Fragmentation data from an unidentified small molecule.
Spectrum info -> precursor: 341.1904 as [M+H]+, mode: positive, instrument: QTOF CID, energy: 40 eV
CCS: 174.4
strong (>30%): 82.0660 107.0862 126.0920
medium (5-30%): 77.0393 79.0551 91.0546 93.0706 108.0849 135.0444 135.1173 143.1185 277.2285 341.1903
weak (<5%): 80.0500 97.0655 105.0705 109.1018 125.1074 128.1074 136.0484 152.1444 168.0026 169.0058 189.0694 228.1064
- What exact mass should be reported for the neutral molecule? 340.1821
- Can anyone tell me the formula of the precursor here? C17H29N2O3S+
- Fragment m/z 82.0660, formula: C5H8N+
- What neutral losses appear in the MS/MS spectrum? O2S (sulfur dioxide) to 277.2285
- What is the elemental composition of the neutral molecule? C17H28N2O3S
- Structure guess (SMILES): CC1(C)C2CCC13CS(=O)(=O)N(CC1CCNC(=O)CC1)C3C2
